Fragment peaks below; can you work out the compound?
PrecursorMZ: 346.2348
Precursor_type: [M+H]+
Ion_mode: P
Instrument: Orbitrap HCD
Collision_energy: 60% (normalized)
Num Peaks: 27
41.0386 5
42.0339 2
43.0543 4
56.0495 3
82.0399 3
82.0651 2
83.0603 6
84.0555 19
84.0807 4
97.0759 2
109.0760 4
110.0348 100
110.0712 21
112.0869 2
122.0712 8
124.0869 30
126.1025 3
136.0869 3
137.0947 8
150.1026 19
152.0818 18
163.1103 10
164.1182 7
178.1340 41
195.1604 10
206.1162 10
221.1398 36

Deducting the [M+H]+ adduct from the precursor gives 346.2348 - 1.0073 = 345.2275 Da.
Against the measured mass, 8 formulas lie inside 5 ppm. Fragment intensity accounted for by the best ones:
C17H27N7O -0.5 ppm, 100%
C17H35N3S2 +0.8 ppm, 43%
C16H31N3O5 +3.3 ppm, 31%
C14H28FN7O2 -3.8 ppm, 91%
Given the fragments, C17H27N7O is the most plausible formula (-0.5 ppm; RDBE 8).
Annotated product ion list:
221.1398 C11H17N4O+, loss of C6H11N3
178.1340 C10H16N3+, loss of C7H12N4O
124.0869 C6H10N3+, loss of C11H18N4O
110.0712 C5H8N3+, loss of C12H20N4O
110.0348 C4H4N3O+, loss of C13H24N4
Correct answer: CCCn1nccc1NC(=O)NC1CCCN(c2cc(C)nn2C)C1 with formula C17H27N7O
